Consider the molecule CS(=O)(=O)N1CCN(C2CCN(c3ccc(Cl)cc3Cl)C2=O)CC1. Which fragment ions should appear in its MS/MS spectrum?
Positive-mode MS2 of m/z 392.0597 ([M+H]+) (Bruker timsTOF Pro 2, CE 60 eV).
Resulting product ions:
271.0404 (5%) = C12H13Cl2N2O+ | 257.0248 (3%) = C11H11Cl2N2O+ | 243.0460 (6%) = C11H13Cl2N2+ | 227.9986 (31%) | 200.0037 (4%) | 192.0216 (6%) = C10H7ClNO+ | 191.0860 (8%) | 188.0037 (5%) | 186.9596 (7%) | 173.9881 (100%) | 171.9724 (15%) | 164.0269 (5%) = C9H7ClN+ | 160.9806 (4%) | 139.0191 (3%) | 123.0924 (3%) = C7H11N2+ | 111.0925 (3%) = C6H11N2+ | 111.0006 (7%) | 97.0772 (4%) = C5H9N2+ | 85.0771 (4%) = C4H9N2+ | 82.0662 (3%) = C5H8N+
CCS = 189.7
